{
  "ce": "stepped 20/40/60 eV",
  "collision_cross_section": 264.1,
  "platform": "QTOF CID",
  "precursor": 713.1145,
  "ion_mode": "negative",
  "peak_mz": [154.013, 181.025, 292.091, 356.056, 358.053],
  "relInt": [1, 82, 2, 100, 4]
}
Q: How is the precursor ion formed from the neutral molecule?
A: [2M-H]-
Q: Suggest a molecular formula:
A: C14H16FN3O3S2
Q: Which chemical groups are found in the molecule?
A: sulfone, urea, benzene ring, thiazole, aryl fluoride
Q: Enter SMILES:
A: Cc1cc2sc(NC(=O)NC3(C)CCS(=O)(=O)C3)nc2cc1F
